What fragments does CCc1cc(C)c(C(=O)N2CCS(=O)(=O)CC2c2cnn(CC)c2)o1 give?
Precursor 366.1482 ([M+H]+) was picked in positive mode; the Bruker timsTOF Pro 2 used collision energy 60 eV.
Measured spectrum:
77.039	28	C6H5+
79.055	67	C6H7+
81.071	52	C6H9+
94.042	41
94.053	40	C5H6N2+
122.037	79
137.060	999	C8H9O2+
Ion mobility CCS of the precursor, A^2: 189.4
